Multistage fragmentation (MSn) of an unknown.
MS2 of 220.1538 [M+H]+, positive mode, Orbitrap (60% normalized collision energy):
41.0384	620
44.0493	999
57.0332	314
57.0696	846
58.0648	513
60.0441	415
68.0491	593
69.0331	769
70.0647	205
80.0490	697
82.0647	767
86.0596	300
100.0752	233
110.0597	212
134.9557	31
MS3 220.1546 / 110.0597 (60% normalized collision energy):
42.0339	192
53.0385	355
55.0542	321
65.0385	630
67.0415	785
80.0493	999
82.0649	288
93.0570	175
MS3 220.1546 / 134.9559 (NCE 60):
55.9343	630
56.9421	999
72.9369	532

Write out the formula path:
C10H22NO4+, minus C4H14O3 gives C6H8NO+
FORMULA: C10H21NO4
SMILES: CCCCN1CC(O)C(O)C(O)C1CO
NAME: Miglustat
